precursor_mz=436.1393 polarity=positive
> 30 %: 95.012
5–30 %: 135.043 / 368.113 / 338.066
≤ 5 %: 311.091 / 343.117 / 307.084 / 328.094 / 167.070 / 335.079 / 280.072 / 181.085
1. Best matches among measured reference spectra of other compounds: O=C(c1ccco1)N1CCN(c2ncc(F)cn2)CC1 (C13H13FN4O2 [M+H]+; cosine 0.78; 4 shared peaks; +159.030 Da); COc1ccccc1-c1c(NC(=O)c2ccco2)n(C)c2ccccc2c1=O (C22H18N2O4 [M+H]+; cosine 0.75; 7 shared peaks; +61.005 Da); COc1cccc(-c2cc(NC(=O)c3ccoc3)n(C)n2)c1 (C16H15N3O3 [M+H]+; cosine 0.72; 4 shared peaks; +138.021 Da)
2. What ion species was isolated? [M+H]+
3. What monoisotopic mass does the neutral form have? 435.1318
4. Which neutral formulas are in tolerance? C24H21NO7 (+0.5 ppm), C21H22FNO8 (-2.1 ppm), C13H23F2N3O11 (+4.5 ppm); 105 CHNOPSFCl formulas within 5 ppm
5. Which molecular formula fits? C24H21NO7
6. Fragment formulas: 368.113 C20H18NO6+; 311.091 C18H15O5+; 135.043 C8H7O2+; 95.012 C5H3O2+
7. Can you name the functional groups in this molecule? amide; methoxy; benzene ring; furan
8. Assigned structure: COc1cc(-c2c(NC(=O)c3ccco3)oc3c(C)cccc3c2=O)cc(OC)c1OC
9. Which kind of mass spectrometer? Orbitrap ID-X
10. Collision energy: 45% (normalized)
